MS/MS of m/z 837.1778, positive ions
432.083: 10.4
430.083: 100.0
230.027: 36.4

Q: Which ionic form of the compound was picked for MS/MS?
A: [2M+Na]+
Q: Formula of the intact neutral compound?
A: C21H17N3O4S
Q: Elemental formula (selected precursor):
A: C42H34N6NaO8S2+
Q: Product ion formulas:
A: 430.083 C21H17N3NaO4S+
Q: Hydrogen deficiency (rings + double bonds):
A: 15
Q: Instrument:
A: Bruker timsTOF Pro 2
Q: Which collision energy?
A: 60 eV
Q: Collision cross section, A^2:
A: 270.5
